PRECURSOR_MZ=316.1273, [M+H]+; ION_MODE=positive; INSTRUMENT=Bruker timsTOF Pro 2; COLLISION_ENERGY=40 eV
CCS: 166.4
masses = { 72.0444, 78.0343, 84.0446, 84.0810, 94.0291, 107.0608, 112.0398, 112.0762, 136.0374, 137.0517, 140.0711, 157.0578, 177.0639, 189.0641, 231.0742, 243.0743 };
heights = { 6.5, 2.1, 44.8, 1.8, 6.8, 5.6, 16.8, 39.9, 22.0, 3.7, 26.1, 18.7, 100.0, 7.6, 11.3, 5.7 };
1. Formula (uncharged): C14H16F3N3O2
2. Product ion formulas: 231.0742 C10H10F3N2O+, 189.0641 C8H8F3N2+, 177.0639 C7H8F3N2+, 140.0711 C7H10NO2+, 136.0374 C5H5F3N+, 112.0762 C6H10NO+, 112.0398 C5H6NO2+, 84.0446 C4H6NO+
3. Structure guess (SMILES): CCN1CC(C(=O)N(CC(F)(F)F)c2ccccn2)CC1=O
